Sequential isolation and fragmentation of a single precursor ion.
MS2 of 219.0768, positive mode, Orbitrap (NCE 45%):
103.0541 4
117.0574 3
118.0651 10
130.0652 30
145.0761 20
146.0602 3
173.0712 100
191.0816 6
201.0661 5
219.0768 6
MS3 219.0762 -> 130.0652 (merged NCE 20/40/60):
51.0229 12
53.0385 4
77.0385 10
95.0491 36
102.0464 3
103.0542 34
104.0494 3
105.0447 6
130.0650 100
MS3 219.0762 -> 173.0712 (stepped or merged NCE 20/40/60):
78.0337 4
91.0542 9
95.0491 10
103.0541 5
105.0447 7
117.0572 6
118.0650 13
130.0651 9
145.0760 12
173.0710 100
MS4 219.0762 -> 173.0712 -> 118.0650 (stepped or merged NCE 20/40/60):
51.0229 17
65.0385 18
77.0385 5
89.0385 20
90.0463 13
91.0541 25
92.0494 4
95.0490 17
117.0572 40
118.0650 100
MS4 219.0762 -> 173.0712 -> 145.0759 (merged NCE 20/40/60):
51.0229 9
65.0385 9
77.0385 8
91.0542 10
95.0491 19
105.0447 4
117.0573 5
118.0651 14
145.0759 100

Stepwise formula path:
C11H11N2O3+ -(CH2O2)-> C10H9N2O+ -(C2HNO)-> C8H8N+
C11H11N2O3+ -(CH2O2)-> C10H9N2O+ -(CO)-> C9H9N2+
Adduct: [M+H]+
Formula: C11H10N2O3
Smiles: Cc1c[nH]c(=O)n1-c1cccc(C(=O)O)c1
